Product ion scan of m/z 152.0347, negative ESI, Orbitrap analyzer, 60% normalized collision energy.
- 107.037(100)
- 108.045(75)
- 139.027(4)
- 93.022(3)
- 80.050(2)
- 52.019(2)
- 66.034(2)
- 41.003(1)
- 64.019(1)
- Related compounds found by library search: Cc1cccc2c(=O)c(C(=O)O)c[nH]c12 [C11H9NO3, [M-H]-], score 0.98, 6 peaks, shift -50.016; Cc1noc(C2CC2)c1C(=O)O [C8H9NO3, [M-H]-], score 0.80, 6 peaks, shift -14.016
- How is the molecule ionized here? [M-H]-
- What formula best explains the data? C7H7NO3
- What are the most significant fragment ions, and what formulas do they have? 139.027 C6H5NO3-; 108.045 C6H6NO-; 107.037 C6H5NO-
- Compound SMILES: Cc1c[nH]cc(C(=O)O)c1=O
- Known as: 4-hydroxy-5-methylpyridine-3-carboxylic acid
